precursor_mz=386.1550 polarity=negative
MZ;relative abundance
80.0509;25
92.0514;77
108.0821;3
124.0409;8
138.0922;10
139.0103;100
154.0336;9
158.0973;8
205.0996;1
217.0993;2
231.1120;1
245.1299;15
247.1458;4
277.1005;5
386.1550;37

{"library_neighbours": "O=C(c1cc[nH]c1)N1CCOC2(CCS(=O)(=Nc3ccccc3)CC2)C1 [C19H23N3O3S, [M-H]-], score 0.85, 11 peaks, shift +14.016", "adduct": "[M-H]-", "formula": "C20H25N3O3S", "fragments": "245.1299 C14H17N2O2-; 139.0103 C6H5NOS-; 138.0922 C8H12NO-; 92.0514 C6H6N-; 80.0509 C5H6N-", "rdbe": "10", "smiles": "Cc1c[nH]cc1C(=O)N1CCOC2(CCS(=O)(=Nc3ccccc3)CC2)C1", "name": "4-(4-methyl-1H-pyrrole-3-carbonyl)-9-(phenylimino)-1-oxa-9lambda6-thia-4-azaspiro[5.5]undecan-9-one", "instrument": "Bruker timsTOF Pro 2", "collision_energy": "40 eV", "ccs": "195.9"}
